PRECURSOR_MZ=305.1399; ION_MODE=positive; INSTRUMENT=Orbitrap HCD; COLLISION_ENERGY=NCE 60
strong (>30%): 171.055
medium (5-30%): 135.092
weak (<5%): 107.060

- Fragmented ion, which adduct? [M+H]+
- Monoisotopic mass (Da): 304.1324
- Molecular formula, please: C18H16N4O
- What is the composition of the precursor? C18H17N4O+
- Structure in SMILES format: c1ccc(NC(=O)c2ncnc3c2CCCC3)c2cccnc12
